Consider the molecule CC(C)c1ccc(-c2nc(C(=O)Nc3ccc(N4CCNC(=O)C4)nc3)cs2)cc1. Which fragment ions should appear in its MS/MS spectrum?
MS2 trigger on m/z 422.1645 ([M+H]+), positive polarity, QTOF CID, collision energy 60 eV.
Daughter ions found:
| m/z | rel. int. | ion |
|---|---|---|
| 162.0671 | 100 | C8H8N3O+ |
| 162.0378 | 65 | C9H8NS+ |
| 204.0849 | 38 | C12H14NS+ |
| 230.0639 | 35 | C13H12NOS+ |
| 202.0691 | 25 | C12H12NS+ |
| 160.0513 | 16 | C8H6N3O+ |
| 148.0508 | 12 | C7H6N3O+ |
| 160.0220 | 11 | C9H6NS+ |
| 136.0514 | 11 | C6H6N3O+ |
| 189.0611 | 10 | C11H11NS+ |
| 119.0246 | 6 | C6H3N2O+ |
| 188.0530 | 5 | C11H10NS+ |
| 349.1111 | 5 | C19H17N4OS+ |
| 130.0653 | 4 |  |
| 322.1000 | 4 | C18H16N3OS+ |
| 164.0347 | 3 |  |
| 158.0972 | 3 |  |
| 135.0558 | 3 | C7H7N2O+ |
| 351.1274 | 3 | C19H19N4OS+ |
| 365.1436 | 3 | C20H21N4OS+ |
Collision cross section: 221.2
